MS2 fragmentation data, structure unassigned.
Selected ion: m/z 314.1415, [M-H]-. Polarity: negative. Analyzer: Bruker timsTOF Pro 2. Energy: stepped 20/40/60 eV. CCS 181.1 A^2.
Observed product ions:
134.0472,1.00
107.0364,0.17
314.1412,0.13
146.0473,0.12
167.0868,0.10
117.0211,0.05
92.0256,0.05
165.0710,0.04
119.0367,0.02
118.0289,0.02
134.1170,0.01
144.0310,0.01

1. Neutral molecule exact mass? 315.1484
2. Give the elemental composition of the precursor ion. C19H16N5-
3. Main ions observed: 167.0868 C13H11-, 165.0710 C13H9-, 146.0473 C6H4N5-, 134.0472 C5H4N5-, 117.0211 C5HN4-
4. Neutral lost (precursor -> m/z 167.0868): C6H5N5
5. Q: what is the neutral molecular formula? C19H17N5
6. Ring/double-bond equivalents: 14
7. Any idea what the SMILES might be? c1ccc(C(CNc2ncnc3nc[nH]c23)c2ccccc2)cc1
8. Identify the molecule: N-(2,2-diphenylethyl)-7H-purin-6-amine
